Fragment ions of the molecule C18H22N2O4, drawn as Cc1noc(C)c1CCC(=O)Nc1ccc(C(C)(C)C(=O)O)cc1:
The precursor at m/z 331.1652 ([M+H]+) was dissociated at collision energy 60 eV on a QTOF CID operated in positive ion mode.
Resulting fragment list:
major, 30-100%:
106.066 [C7H8N+], 134.097 [C9H12N+], 68.050 [C4H6N+], 115.055 [C9H7+], 91.054, 94.065 [C6H8N+], 110.060 [C6H8NO+], 119.073 [C8H9N+]
